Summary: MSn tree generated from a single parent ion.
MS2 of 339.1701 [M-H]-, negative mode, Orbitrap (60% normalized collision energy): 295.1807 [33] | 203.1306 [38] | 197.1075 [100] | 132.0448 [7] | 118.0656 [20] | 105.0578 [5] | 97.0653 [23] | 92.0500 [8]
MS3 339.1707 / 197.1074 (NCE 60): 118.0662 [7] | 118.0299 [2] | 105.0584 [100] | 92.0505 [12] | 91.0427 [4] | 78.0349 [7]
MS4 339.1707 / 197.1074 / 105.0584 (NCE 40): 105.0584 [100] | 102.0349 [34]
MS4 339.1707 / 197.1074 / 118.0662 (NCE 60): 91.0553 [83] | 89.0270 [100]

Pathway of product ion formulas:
C20H23N2O3-, minus C7H10O3 gives C13H13N2-, minus C6H6N gives C7H7N-
C20H23N2O3-, minus C7H10O3 gives C13H13N2-, minus C5H5N gives C8H8N-
1. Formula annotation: C20H24N2O3
2. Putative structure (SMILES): CC(C)(CC(=O)O)CC(=O)Nc1cccc(CCc2ccncc2)c1
